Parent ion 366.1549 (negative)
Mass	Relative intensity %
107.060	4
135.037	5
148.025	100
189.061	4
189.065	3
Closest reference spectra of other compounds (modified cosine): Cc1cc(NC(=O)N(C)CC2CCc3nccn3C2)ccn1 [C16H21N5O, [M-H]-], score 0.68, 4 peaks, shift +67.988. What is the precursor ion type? [M-H]-. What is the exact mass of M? 367.1620. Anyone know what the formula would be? C17H20F3N5O. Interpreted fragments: 189.065 C8H8F3N2-, 135.037 C7H4FN2-, 107.060 C6H7N2-. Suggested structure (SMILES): Cc1cnccc1NC(=O)N(C)CC1CCc2nc(C(F)(F)F)cn2C1. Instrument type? Bruker timsTOF Pro 2. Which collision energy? 60 eV. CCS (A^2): 196.1.
